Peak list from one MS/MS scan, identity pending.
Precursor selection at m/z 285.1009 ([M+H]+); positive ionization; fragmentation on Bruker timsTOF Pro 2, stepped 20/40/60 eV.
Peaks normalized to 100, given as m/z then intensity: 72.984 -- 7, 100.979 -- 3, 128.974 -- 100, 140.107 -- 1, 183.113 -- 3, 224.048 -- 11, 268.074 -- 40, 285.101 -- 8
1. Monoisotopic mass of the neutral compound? 284.0928
2. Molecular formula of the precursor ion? C13H18ClN2O3+
3. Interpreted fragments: 268.074 C13H15ClNO3+; 224.048 C11H11ClNO2+; 183.113 C9H15N2O2+; 128.974 C5H2ClO2+; 72.984 C3H2Cl+
4. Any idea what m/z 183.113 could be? C9H15N2O2+
5. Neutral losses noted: H3N (ammonia) to 268.074
6. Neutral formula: C13H17ClN2O3
7. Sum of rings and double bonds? 6
8. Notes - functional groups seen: amide, piperidine, furan, aryl chloride
9. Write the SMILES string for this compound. NC(=O)CCC1CCCN(C(=O)c2ccc(Cl)o2)C1
